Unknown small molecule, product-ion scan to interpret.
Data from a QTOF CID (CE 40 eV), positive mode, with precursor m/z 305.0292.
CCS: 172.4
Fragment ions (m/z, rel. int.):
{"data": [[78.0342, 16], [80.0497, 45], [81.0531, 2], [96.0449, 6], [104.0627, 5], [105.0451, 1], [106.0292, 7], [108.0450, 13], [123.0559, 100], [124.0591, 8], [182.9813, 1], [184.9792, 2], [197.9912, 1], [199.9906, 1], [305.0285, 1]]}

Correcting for [M+H]+, the parent compound comes out at 305.0292 - 1.0073 = 304.0219 Da.
Elemental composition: C14H13BrN2O, +2.6 ppm, RDBE 9.
Explained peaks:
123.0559 C6H7N2O+, loss of C8H7Br
108.0450 C6H6NO+, loss of C8H8BrN
106.0292 C6H4NO+, loss of C8H10BrN
80.0497 C5H6N+, loss of C9H8BrNO
78.0342 C5H4N+, loss of C9H10BrNO
Match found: C14H13BrN2O / CC(NC(=O)c1cccnc1)c1cccc(Br)c1
Record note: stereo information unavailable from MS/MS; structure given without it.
